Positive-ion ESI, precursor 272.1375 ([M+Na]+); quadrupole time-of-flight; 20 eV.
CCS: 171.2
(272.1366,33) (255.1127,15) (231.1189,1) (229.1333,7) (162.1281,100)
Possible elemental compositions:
C13H19N3O2 (+2.2 ppm), C10H20FN3O3 (-2.4 ppm), C11H24NO3P (-4.4 ppm), C12H24ClNO2 (-5.1 ppm), C8H20ClN7 (+5.7 ppm)
Best-fit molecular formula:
C13H19N3O2
Can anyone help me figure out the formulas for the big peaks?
255.1127 C13H16N2NaO2+, 229.1333 C12H18N2NaO+, 162.1281 C11H16N+
What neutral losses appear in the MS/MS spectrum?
H3N (ammonia) to 255.1127, CHNO (isocyanic acid) to 229.1333
Which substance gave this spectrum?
{2-[(2,4-dimethylphenyl)(ethyl)amino]acetyl}urea
What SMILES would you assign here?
CCN(CC(=O)NC(N)=O)c1ccc(C)cc1C
